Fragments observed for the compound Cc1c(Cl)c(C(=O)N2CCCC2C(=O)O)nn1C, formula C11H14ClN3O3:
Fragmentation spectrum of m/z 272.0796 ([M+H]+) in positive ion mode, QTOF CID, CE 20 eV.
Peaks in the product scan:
mz,intensity,formula
70.0652,56,C4H8N+
157.0168,999,C6H6ClN2O+
226.0747,454,C10H13ClN3O+
272.0804,185,C11H15ClN3O3+
CCS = 153.6
